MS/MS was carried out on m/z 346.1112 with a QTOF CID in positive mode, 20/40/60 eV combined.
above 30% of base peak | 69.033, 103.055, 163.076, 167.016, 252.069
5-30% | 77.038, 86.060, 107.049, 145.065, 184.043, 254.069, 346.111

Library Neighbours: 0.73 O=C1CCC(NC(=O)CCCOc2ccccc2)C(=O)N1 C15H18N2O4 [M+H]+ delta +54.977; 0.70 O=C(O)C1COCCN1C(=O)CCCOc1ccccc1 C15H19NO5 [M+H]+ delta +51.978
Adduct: [M+H]+
Candidate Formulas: C18H19NO4S (+1.3 ppm), C16H22ClFNO2P (-6.2 ppm), C15H23NO4S2 (-8.5 ppm); 75 CHNOPSFCl formulas within 10 ppm
Formula: C18H19NO4S
Fragments: 252.069 C12H14NO3S+, 167.016 C8H7O2S+, 163.076 C10H11O2+, 103.055 C8H7+, 69.033 C4H5O+
Diagnostic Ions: 77.038 = phenyl
Smiles: O=C(CCCOc1ccccc1)NC1CS(=O)(=O)c2ccccc21
